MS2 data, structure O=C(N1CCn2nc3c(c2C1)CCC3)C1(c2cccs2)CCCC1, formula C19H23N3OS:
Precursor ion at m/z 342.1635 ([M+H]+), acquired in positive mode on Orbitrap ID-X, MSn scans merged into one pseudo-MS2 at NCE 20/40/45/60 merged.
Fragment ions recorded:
44.979:26; 53.039:40; 97.011:100; 121.076:22; 151.057:18; 164.118:11; 190.097:10; 342.163:21
